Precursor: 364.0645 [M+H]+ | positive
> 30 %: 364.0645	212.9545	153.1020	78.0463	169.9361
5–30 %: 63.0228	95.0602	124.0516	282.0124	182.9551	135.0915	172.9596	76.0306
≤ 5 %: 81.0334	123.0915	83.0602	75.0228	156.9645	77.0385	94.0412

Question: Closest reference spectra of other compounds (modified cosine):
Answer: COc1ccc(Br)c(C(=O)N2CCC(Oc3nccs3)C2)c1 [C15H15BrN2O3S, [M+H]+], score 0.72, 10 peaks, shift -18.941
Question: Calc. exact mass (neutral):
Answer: 363.0582
Question: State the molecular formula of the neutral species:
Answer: C16H18BrN3O2
Question: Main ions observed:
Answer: 282.0124 C12H13BrNO2+; 212.9545 C8H6BrO2+; 172.9596 C6H6BrO+; 169.9361 C6H3BrO+; 135.0915 C8H11N2+; 95.0602 C5H7N2+; 78.0463 C6H6+; 76.0306 C6H4+
Question: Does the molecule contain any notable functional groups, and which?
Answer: amide; methoxy; benzene ring; pyrazole; aryl bromide
Question: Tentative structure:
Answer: COc1ccc(Br)c(C(=O)N2CC(Cn3cc(C)cn3)C2)c1
Question: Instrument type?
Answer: Orbitrap ID-X, MSn scans merged into one pseudo-MS2
Question: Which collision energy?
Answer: stepped or merged NCE 20/40/45/60
